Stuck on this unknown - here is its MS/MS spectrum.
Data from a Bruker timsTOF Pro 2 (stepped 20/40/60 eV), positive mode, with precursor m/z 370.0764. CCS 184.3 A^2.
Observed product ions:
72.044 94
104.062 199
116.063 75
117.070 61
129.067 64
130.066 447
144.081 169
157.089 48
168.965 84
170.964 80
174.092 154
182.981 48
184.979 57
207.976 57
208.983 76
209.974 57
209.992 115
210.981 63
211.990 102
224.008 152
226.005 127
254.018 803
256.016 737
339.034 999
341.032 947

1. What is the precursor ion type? [M+H]+
2. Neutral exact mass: 369.0688
3. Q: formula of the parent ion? C15H21BrN3O3+
4. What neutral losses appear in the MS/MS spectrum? CH5N (methylamine) to 339.034
5. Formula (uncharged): C15H20BrN3O3
6. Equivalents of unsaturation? 7
7. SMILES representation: CNC(=O)NC(=O)CCN1CCOC(c2cccc(Br)c2)C1
